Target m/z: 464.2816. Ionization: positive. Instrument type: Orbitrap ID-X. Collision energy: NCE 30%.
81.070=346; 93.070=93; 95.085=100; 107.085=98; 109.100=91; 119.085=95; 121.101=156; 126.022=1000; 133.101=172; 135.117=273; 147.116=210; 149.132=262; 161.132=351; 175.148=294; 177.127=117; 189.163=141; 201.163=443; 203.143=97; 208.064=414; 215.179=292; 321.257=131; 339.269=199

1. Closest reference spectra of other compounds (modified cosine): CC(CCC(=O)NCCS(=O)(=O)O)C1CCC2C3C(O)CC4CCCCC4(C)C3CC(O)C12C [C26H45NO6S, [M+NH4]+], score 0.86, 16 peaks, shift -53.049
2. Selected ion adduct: [M+H-2H2O]+
3. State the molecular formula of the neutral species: C26H45NO6S
4. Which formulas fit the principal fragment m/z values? 208.064 C7H14NO4S+; 201.163 C15H21+; 161.132 C12H17+; 126.022 C2H8NO3S+; 81.070 C6H9+
5. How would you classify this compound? Lipids and lipid-like molecules > Steroids and steroid derivatives > Bile acids, alcohols and derivatives
6. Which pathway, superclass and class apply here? Terpenoids / Steroids / Cholane steroids
7. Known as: Taurodeoxycholic acid
8. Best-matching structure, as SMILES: CC(CCC(=O)NCCS(=O)(=O)O)C1CCC2C3CCC4CC(O)CCC4(C)C3CC(O)C12C
